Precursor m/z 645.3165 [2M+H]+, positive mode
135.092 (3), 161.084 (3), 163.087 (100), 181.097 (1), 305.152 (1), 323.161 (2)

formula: C17H18N6O
smiles: O=C(Nc1cccc(-c2nnc[nH]2)c1)c1n[nH]c2c1CCCCC2
instrument: Bruker timsTOF Pro 2
collision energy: 60 eV
ccs: 258.6
